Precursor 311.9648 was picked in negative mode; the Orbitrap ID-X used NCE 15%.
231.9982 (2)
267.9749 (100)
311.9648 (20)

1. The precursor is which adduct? [M-H]-
2. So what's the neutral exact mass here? 312.9731
3. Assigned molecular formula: C13H9Cl2NO2S
4. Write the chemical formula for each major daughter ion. 267.9749 C12H8Cl2NS-
5. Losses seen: CO2 (carbon dioxide) to 267.9749
6. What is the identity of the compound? 2-[(2,4-dichlorobenzyl)sulfanyl]nicotinic acid
7. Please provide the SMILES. O=C(O)c1cccnc1SCc1ccc(Cl)cc1Cl
